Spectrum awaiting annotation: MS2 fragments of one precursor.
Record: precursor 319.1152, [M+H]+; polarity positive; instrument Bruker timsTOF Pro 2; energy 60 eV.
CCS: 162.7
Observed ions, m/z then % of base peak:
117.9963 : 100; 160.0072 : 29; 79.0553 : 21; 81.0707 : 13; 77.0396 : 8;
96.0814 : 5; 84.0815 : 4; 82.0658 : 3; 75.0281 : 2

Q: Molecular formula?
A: C13H22N2O3S2
Q: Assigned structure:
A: CCSC1CCCCN(S(=O)(=O)c2c(C)noc2C)C1
